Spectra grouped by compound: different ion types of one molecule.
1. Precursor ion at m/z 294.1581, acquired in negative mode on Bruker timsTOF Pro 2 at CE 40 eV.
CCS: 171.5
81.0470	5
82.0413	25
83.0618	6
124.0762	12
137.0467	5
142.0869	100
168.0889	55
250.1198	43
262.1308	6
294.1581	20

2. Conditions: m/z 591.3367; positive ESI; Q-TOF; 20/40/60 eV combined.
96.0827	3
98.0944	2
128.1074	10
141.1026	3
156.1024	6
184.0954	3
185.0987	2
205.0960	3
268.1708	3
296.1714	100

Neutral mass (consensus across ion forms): 295.1654 from 294.1581 as [M-H]-, 295.1647 from 591.3367 as [2M+H]+
{"formula": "C13H21N5O3", "fragments": "from the [2M+H]+ precursor, 296.1714 C13H22N5O3+; 156.1024 C8H14NO2+; 128.1074 C7H14NO+; 96.0827 C6H10N+", "smiles": "C(=O)(CN1CCCCC(OC)C1=O)NCc1cnnn1C", "name": "2-(3-methoxy-2-oxoazepan-1-yl)-N-[(1-methyl-1H-1,2,3-triazol-5-yl)methyl]acetamide"}
